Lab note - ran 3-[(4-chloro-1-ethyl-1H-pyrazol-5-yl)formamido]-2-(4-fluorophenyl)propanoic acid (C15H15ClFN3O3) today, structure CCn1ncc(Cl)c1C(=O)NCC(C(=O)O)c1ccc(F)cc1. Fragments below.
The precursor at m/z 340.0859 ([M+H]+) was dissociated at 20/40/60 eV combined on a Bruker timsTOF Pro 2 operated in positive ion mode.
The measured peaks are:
pk 340.0862 41, pk 294.0806 15, pk 294.0442 9, pk 266.0494 15, pk 186.0434 6, pk 158.0135 11, pk 157.0165 42, pk 138.0716 10, pk 128.9853 100, pk 121.0453 29, pk 103.0065 3, pk 101.0389 5, pk 72.9845 6
CCS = 256.9
